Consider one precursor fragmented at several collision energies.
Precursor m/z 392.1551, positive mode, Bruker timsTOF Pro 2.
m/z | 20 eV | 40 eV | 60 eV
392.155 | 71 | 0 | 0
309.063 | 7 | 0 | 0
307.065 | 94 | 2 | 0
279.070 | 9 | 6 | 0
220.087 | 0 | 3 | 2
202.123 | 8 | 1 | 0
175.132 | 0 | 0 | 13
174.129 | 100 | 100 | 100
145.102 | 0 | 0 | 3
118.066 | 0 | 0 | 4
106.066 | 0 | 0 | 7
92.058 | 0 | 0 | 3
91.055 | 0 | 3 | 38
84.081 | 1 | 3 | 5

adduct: [M+H]+
fragments: 307.065 C16H11N4OS+; 174.129 C12H16N+; 91.055 C7H7+
formula: C21H21N5OS
smiles: C1CCCN(C(=O)C(Sc2nnc3[nH]c4ccccc4n23)c2ccccc2)C1
